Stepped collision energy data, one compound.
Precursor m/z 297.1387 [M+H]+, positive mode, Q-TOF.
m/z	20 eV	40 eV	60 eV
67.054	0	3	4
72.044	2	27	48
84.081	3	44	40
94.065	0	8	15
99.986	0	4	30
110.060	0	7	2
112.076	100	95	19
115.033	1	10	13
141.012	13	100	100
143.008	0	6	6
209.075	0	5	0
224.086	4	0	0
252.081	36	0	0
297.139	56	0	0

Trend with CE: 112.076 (C6H10NO+) dominant early, 141.012 (C5H5N2OS+) dominant late.
1. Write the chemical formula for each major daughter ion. 252.081 C11H14N3O2S+; 141.012 C5H5N2OS+; 115.033 C4H7N2S+; 112.076 C6H10NO+; 94.065 C6H8N+; 84.081 C5H10N+; 72.044 C3H6NO+
2. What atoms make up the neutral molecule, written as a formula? C13H20N4O2S
3. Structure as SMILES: Cc1cc(NC(=O)C2CCN(C(=O)N(C)C)CC2)sn1
